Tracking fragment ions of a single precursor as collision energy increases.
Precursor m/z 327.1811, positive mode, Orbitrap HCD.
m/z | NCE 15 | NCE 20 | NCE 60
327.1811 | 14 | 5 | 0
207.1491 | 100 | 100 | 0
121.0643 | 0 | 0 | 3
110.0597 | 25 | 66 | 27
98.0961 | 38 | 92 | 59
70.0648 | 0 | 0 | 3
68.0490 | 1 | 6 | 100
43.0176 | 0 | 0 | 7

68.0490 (C4H6N+) becomes the base peak at high energy, while 207.1491 (C12H19N2O+) holds that role at low energy.
How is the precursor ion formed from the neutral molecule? [M+H]+. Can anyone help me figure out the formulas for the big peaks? 207.1491 C12H19N2O+, 110.0597 C6H8NO+, 98.0961 C6H12N+, 68.0490 C4H6N+. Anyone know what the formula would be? C18H22N4O2. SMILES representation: Cc1noc(C)c1CN1CCC(COc2cc(C#N)ccn2)CC1.
